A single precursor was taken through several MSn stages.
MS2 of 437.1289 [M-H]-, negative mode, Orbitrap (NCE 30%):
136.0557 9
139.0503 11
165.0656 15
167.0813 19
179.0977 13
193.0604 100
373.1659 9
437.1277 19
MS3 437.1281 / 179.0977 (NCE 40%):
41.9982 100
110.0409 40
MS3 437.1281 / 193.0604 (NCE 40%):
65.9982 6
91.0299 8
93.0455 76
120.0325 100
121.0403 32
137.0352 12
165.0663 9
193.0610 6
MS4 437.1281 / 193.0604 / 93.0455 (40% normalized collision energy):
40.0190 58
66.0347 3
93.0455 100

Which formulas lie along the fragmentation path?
C19H22FN4O5S-, minus C10H13FN2O2S gives C9H9N2O3-, minus C4H4O3 gives C5H5N2-
Formula: C19H23FN4O5S
Smiles: C1(C)=NS(=O)(=O)N(CC(=O)N2CCN(c3ccc(F)cc3)CC2)C=C1C(=O)OCC
